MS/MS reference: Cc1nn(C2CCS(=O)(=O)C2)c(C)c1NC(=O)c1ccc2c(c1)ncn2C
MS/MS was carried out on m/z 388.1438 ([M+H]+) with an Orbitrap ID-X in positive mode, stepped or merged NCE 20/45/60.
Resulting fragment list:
119.0159;15 [C4H7O2S+],
131.0601;2 [C8H7N2+],
133.0757;19 [C8H9N2+],
149.0706;5 [C8H9N2O+],
159.0549;100,
270.1346;43 [C14H16N5O+],
388.1432;38 [C18H22N5O3S+]
